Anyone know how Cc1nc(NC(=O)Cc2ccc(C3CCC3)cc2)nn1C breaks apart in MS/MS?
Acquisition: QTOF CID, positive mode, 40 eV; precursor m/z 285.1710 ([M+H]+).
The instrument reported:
91.0548 [0.07] <C7H7+>; 104.0623 [0.05] <C8H8+>; 113.0825 [1.00] <C4H9N4+>; 115.0546 [0.04] <C9H7+>; 117.0701 [0.76] <C9H9+>; 145.1015 [0.19] <C11H13+>; 239.1296 [0.04] <C14H15N4+>; 257.1401 [0.07] <C14H17N4O+>
